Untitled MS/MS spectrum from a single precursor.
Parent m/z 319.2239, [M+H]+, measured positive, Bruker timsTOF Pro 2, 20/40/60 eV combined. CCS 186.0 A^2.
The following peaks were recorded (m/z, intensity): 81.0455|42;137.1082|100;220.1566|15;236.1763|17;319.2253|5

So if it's [M+H]+, the molecule itself is 319.2239 - 1.0073 = 318.2166 Da.
For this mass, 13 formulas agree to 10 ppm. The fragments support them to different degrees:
C16H26N6O -0.6 ppm, 100%
C13H27FN6O2 -4.2 ppm, 100%
C14H31N4O2P -5.8 ppm, 90%
C16H31FN2OS +7.9 ppm, 82%
C20H30O3 -9.0 ppm, 10%
Rather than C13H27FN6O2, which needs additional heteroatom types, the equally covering C16H26N6O is selected (-0.6 ppm, RDBE 7).
Fragment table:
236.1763 C13H22N3O+, loss of C3H5N3
137.1082 C8H13N2+, loss of C8H14N4O
81.0455 C4H5N2+, loss of C12H22N4O
Likely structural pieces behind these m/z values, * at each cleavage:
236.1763 *C1CC(OC)CN1Cc1cnn(CC(C)C)c1
137.1082 *Cc1cnn(CC(C)C)c1
In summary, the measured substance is n1cc(CN2CC(OC)CC2c2nncn2C)cn1CC(C)C, of composition C16H26N6O.
